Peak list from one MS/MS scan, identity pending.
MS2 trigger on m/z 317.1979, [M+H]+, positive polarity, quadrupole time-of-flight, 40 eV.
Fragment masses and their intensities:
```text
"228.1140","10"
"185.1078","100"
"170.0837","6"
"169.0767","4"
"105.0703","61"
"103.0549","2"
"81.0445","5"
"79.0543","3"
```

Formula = C17H24N4O2
Smiles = CC(C)(O)CNC(=O)NCc1nccn1CCc1ccccc1
